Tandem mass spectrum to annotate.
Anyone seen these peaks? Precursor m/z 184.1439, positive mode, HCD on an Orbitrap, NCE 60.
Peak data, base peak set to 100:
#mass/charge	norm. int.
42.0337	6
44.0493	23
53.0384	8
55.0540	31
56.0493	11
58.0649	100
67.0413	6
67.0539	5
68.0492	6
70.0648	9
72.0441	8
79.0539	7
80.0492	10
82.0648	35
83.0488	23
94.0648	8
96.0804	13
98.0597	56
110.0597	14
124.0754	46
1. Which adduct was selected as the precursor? [M+H]+
2. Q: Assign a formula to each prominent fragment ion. 124.0754 C7H10NO+, 110.0597 C6H8NO+, 98.0597 C5H8NO+, 83.0488 C5H7O+, 82.0648 C5H8N+, 58.0649 C3H8N+, 55.0540 C4H7+, 44.0493 C2H6N+
3. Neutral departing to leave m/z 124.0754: C2H8N2
4. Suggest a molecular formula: C9H17N3O
5. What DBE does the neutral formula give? 3
6. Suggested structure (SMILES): CN1CCNC(=O)C12CCNCC2
7. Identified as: 1-methyl-1,4,9-triazaspiro[5.5]undecan-5-one
